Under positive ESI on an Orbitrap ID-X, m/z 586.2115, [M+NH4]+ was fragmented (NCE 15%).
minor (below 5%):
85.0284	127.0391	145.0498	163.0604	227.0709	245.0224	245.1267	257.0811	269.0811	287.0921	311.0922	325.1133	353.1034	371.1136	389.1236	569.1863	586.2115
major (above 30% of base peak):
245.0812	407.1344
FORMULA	C26H32O14
NAME	Mulberroside A
SMILES	OCC1OC(Oc2cc(O)cc(C=Cc3ccc(OC4OC(CO)C(O)C(O)C4O)cc3O)c2)C(O)C(O)C1O
